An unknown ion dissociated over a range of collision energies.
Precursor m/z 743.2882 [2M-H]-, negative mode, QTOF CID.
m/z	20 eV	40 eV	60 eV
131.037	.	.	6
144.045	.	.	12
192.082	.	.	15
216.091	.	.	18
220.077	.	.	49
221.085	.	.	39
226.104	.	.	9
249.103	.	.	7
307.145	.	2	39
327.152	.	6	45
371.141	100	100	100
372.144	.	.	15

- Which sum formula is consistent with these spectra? C20H21FN2O4
- Structure, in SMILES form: O=C(O)c1ccc(CNC(=O)C(c2ccccc2F)N2CCOCC2)cc1
